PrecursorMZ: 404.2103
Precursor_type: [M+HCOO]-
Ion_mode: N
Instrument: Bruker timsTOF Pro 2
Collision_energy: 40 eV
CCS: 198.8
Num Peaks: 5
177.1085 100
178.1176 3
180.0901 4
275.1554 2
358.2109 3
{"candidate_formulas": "C19H26FN5O (-0.1 ppm), C10H29N7O7 (-2.1 ppm), C14H29N7O2S (+4.9 ppm), C14H32F2N3O3P (-7.9 ppm), C16H30FN5OS (-9.5 ppm); 29 CHNOPSFCl formulas within 10 ppm", "formula": "C19H26FN5O", "precursor_ion": "C20H27FN5O3-", "fragments": "177.1085 C12H14F-", "rdbe": "9", "smiles": "CC(NC(=O)NCC1(c2cccc(F)c2)CCCCC1)c1nncn1C"}
